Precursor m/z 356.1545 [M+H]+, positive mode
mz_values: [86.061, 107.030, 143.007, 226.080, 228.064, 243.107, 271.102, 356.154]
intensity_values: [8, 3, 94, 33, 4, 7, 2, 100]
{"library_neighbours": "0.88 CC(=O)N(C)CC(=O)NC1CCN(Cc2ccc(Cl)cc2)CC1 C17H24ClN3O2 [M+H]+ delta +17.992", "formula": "C17H23ClFN3O2", "precursor_ion": "C17H24ClFN3O2+", "name": "N-{1-[(2-chloro-4-fluorophenyl)methyl]piperidin-3-yl}-4-hydroxypyrrolidine-2-carboxamide", "smiles": "C(c1ccc(F)cc1Cl)N1CCCC(NC(=O)C2CC(O)CN2)C1", "instrument": "Bruker timsTOF Pro 2", "collision_energy": "stepped 20/40/60 eV", "ccs": "183.1"}
